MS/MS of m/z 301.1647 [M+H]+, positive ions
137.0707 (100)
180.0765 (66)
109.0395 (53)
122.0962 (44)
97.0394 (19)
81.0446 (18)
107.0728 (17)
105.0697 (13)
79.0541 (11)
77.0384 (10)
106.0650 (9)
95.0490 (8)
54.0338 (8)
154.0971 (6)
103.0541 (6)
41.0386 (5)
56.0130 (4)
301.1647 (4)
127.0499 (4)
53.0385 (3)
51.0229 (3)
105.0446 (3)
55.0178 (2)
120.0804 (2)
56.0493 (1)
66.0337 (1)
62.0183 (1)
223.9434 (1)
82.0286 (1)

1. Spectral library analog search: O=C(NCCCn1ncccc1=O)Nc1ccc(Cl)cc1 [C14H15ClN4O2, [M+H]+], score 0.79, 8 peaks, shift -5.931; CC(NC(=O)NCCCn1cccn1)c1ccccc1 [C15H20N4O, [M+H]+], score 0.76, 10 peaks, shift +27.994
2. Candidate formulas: C11H20F4N4O (+0.3 ppm), C9H25FN6S2 (+2.7 ppm), C10H25ClN4O4 (+3.3 ppm), C16H20N4O2 (-4.0 ppm); 17 CHNOPSFCl formulas within 5 ppm
3. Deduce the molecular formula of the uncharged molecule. C16H20N4O2
4. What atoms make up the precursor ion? C16H21N4O2+
5. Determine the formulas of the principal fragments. 180.0765 C8H10N3O2+; 137.0707 C7H9N2O+; 122.0962 C8H12N+; 109.0395 C5H5N2O+; 97.0394 C4H5N2O+
6. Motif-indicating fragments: 77.0384 = phenyl
7. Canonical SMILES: O=c1cccnn1CCCNC(=O)Nc1ccc(C)cc1C
8. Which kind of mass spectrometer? Orbitrap ID-X, MSn scans merged into one pseudo-MS2
9. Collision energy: stepped or merged NCE 15/20/40/60
